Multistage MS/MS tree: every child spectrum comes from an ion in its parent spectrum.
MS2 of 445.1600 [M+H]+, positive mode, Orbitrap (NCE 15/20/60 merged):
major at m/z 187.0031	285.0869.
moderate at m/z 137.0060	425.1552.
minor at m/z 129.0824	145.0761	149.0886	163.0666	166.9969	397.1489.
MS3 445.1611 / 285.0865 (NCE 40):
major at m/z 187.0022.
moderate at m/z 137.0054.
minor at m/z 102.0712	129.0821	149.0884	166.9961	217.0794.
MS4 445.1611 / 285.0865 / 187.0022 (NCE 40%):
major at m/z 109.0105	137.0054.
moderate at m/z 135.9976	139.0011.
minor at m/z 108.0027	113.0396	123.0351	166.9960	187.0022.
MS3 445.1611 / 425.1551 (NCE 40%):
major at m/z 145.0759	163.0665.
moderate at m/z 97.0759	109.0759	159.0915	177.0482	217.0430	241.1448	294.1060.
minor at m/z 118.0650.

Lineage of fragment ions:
C21H23F2N6OS+, minus C8H8N4 gives C13H15F2N2OS+, minus C5H10N2 gives C8H5F2OS+
C21H23F2N6OS+, minus FH gives C21H22FN6OS+
FORMULA	C21H22F2N6OS
SMILES	Cc1ccc(-n2nnnc2CN2CCN(C(=O)c3ccccc3SC(F)F)CC2)cc1
